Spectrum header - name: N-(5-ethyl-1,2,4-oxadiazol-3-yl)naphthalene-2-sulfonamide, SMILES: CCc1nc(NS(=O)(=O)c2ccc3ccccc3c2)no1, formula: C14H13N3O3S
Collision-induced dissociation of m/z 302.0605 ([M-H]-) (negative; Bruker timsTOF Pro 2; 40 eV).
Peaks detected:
strong (>30%): 127.0554 191.0173
medium (5-30%): 143.0506 167.0615 231.0230
Ion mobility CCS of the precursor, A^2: 261.7
